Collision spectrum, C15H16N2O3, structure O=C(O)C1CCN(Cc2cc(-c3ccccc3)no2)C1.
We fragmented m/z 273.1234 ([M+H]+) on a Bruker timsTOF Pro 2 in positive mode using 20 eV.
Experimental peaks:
strong (>30%): 128.0714 [C6H10NO2+] 273.1236 [C15H17N2O3+]
medium (5-30%): 158.0609 [C10H8NO+] 255.1131 [C15H15N2O2+]
weak (<5%): 154.0505 227.1179 [C14H15N2O+]
CCS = 169.3
